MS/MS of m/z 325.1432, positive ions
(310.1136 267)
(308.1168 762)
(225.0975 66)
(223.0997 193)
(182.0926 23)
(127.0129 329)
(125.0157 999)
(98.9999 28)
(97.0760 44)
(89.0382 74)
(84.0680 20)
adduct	[M+H]+
neutral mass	324.1353
candidate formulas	C20H20O4 (-0.7 ppm), C15H21ClN4O2 (+1.9 ppm), C10H21ClF4N4O (+5.9 ppm), C8H17F5N6O2 (+8.0 ppm); 48 CHNOPSFCl formulas within 10 ppm
formula	C15H21ClN4O2
neutral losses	H3N (ammonia) to 308.1168
diagnostic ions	125.0157 = chlorobenzyl
name	(3-{4-[(4-chlorophenyl)methyl]piperazin-1-yl}propanoyl)urea
smiles	NC(=O)NC(=O)CCN1CCN(Cc2ccc(Cl)cc2)CC1
instrument	Bruker timsTOF Pro 2
collision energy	20/40/60 eV combined
ccs	183.5
